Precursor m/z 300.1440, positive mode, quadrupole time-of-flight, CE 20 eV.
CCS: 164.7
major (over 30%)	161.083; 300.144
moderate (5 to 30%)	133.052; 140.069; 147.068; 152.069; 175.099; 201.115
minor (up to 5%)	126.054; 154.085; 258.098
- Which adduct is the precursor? [M+H]+
- Neutral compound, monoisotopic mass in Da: 299.1358
- formula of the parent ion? C13H17F3N5+
- Assign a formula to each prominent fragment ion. 175.099 C9H11N4+, 161.083 C8H9N4+, 152.069 C6H9F3N+, 147.068 C7H7N4+, 140.069 C5H9F3N+
- Can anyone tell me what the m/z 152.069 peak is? C6H9F3N+
- Precursor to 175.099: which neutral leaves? C4H6F3N
- Provide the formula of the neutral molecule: C13H16F3N5
- Calc. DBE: 7
- Key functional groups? tertiary amine, aniline nitrogen, nitrile, trifluoromethyl
- Best-matching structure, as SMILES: CC1CN(CC(F)(F)F)CCN(c2cnc(C#N)cn2)C1
